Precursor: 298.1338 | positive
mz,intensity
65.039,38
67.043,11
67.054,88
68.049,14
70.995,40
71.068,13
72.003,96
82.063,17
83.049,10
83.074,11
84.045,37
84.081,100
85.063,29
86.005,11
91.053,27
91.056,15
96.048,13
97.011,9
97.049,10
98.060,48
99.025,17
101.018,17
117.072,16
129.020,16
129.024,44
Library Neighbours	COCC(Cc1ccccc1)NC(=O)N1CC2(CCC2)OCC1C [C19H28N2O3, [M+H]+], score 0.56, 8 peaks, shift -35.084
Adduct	[M+H]+
Candidate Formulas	C13H25Cl2NO2 (+1.0 ppm), C12H25ClNO3P (+1.6 ppm), C12H19N5O2S (+1.9 ppm), C11H24ClN3O2S (-4.2 ppm), C9H23N5O2S2 (-9.4 ppm); 25 CHNOPSFCl formulas within 10 ppm
Formula	C12H19N5O2S
Fragments	129.024 C3H5N4S+; 98.060 C5H8NO+; 84.081 C5H10N+; 72.003 C3H4S+; 67.054 C5H7+
Name	2-{[1-(oxan-4-yl)-1H-1,2,3,4-tetrazol-5-yl]sulfanyl}-N-(prop-2-en-1-yl)propanamide
Smiles	C=CCNC(=O)C(C)Sc1nnnn1C1CCOCC1
Instrument	Bruker timsTOF Pro 2
Collision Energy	60 eV
Ccs	169.1
